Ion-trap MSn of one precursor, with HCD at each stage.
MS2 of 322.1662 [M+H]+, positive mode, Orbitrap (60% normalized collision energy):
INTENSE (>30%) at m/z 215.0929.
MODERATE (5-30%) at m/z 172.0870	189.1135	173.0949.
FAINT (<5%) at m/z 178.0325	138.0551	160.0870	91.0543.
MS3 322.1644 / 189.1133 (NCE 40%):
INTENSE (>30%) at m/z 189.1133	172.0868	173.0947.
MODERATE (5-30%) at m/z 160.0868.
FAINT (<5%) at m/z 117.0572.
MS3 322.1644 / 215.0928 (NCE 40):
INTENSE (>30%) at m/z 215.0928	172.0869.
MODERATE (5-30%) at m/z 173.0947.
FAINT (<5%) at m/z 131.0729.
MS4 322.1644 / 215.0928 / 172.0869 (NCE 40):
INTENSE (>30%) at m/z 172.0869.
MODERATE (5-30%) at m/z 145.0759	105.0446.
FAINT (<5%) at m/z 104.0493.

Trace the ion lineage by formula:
C18H20N5O+, minus C8H7NO gives C10H13N4+
C18H20N5O+, minus C7H9N gives C11H11N4O+, minus CHNO gives C10H10N3+
Formula:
C18H19N5O
Top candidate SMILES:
Cc1ccccc1NC(=O)NCc1cc(-c2ccncc2)nn1C
